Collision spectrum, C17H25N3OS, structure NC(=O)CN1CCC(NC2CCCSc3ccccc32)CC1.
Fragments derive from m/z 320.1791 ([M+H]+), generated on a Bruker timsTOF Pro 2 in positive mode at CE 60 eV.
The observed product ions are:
91.0548 39
115.0546 17
128.0623 5
129.0705 29
130.0781 46
134.0190 9
135.0267 100
147.0271 3
148.0343 4
163.0581 3
Collision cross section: 172.2
